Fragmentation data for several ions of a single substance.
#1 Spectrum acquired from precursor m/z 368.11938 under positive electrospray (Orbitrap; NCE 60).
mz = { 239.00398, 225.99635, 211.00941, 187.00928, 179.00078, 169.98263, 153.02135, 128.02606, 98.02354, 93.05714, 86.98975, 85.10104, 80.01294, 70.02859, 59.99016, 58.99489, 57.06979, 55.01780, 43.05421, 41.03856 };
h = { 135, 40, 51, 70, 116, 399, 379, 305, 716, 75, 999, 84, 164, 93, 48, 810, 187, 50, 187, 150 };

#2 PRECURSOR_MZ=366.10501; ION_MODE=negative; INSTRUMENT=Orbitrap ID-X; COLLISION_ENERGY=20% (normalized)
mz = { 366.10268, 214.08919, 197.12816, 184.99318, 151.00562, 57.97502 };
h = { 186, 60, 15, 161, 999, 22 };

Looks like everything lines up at 367.1121 from 368.11938 as [M+H]+; 367.1123 from 366.10501 as [M-H]- neutral.
formula	C17H22ClN3O2S
smiles	CCCCCCNC(=O)CC1SC(Nc2ccc(Cl)cc2)=NC1=O
